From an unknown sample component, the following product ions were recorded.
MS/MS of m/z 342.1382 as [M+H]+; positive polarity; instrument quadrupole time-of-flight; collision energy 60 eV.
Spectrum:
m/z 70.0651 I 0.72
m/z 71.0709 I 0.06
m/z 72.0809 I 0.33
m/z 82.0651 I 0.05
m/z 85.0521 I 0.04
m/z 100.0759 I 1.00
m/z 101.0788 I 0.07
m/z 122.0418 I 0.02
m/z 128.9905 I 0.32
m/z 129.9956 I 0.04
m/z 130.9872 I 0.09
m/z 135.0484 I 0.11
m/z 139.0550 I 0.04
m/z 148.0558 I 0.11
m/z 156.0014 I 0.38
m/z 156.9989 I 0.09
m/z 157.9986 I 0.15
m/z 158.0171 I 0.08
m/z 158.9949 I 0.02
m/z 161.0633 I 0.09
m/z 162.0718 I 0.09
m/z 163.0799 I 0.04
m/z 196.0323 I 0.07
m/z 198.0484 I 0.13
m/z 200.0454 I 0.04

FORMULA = C16H21ClFN3O2
GROUPS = amide, tertiary amine, aniline nitrogen, benzene ring, morpholine, pyrrolidine, aryl fluoride
SMILES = CN1CCOC(C(=O)NC2CCN(c3ccc(Cl)c(F)c3)C2)C1
